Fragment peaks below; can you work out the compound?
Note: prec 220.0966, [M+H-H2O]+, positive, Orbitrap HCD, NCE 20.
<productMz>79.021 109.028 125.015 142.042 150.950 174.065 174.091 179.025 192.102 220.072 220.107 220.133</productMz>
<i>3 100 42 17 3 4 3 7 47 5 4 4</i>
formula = C12H15NO4
rdbe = 6
smiles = Cc1occc1C(=O)NC1(C(=O)O)CCCC1
